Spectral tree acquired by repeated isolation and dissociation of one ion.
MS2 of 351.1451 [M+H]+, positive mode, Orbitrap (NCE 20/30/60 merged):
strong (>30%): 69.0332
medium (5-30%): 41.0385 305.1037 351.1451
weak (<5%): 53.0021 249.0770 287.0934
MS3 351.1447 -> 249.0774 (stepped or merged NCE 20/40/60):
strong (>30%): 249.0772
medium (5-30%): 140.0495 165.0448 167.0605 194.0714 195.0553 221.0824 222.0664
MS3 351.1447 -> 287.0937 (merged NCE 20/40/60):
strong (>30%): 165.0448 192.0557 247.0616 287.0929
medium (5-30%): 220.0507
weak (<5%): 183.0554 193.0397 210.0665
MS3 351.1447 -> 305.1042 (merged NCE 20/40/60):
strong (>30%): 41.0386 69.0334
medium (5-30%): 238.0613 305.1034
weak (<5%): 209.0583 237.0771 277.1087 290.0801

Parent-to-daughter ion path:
C19H19N4O3+ -(C5H10O2)-> C14H9N4O+
C19H19N4O3+ -(C2H8O2)-> C17H11N4O+
C19H19N4O3+ -(C2H6O)-> C17H13N4O2+
Formula	C19H18N4O3
Smiles	C=C(C)C(=O)Nc1cccc(-c2ncnc3[nH]cc(C(=O)OCC)c23)c1
Name	JAK3-IN-6
